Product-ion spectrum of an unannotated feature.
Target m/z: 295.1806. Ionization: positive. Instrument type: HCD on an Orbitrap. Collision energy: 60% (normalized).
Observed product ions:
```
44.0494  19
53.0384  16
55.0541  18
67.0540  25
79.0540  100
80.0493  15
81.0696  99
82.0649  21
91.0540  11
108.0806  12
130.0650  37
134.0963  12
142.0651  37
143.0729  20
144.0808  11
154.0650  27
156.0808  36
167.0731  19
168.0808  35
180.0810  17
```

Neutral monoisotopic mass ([M+H]+): 295.1806 - 1.0073 = 294.1733 Da
Of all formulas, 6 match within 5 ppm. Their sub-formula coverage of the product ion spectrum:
C19H22N2O +0.4 ppm, 100%
C9H20F2N8O +1.7 ppm, 86%
C16H23FN2O2 -3.5 ppm, 71%
C14H22F4N2 +4.8 ppm, 55%
Result: C19H22N2O explains the most MS/MS signal at +0.4 ppm, RDBE 10.
Main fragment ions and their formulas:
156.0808 C11H10N+, loss of C8H13NO
142.0651 C10H8N+, loss of C9H15NO
130.0650 C9H8N+, loss of C10H15NO
81.0696 C6H9+, loss of C13H14N2O
79.0540 C6H7+, loss of C13H16N2O
Bond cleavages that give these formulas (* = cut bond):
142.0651 *C(*)c1ccnc2ccccc12
130.0650 *c1ccnc2ccccc12
NPClassifier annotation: Alkaloids; Tryptophan alkaloids
Producer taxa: Cinchona calisaya, Cinchona pubescens, Ciliosemina pedunculata and 4 more
Candidate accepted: C=CC1CN2CCC1CC2C(O)c1ccnc2ccccc12, C19H22N2O.
